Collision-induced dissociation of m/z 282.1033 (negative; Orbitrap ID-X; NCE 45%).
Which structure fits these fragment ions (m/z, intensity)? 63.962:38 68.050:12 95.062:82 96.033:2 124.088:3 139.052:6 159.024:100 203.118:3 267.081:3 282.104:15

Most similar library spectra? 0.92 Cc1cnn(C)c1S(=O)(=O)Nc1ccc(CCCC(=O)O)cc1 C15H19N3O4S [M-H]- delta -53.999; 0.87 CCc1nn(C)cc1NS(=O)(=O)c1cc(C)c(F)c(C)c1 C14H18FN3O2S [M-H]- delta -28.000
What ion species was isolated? [M-H]-
From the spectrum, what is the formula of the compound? C11H17N5O2S
Identify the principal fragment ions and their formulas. 159.024 C5H7N2O2S-, 95.062 C5H7N2-, 63.962 O2S-
Groups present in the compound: sulfonamide, pyrazole
Translate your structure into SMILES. CCc1nn(C)cc1NS(=O)(=O)c1c(C)cnn1C
